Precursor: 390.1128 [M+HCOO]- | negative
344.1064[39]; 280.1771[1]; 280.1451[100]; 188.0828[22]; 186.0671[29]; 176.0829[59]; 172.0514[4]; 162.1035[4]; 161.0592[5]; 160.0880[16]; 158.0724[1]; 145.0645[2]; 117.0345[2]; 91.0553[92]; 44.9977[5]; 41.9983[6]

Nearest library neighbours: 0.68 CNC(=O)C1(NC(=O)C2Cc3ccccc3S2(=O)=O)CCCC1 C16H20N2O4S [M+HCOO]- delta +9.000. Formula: C17H19N3O3S. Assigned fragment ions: 344.1064 C17H18N3O3S-, 280.1451 C17H18N3O-, 188.0828 C10H10N3O-, 160.0880 C9H10N3-, 91.0553 C7H7-. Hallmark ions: 41.9983 = cyanate. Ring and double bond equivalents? 10. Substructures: amide, aniline nitrogen, sulfonamide, benzene ring. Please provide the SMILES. Cc1cc2c(cc1NC(=O)Cc1ccccc1)N(C)S(=O)(=O)N2C. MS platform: Orbitrap ID-X, MSn scans merged into one pseudo-MS2. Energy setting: stepped or merged NCE 15/20/40/60.
